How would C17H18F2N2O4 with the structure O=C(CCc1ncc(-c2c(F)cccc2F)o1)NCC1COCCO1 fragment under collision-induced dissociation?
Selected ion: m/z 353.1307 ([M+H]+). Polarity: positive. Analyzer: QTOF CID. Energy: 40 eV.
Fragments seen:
|m/z|norm. int.|assignment|
|:---|:---|:---|
|118.0871|27|C5H12NO2+|
|139.0357|537||
|153.0518|109||
|188.0509|28|C11H7FNO+|
|194.0418|999|C10H6F2NO+|
|208.0573|131|C11H8F2NO+|
|236.0523|485|C12H8F2NO2+|
Collision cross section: 186.6
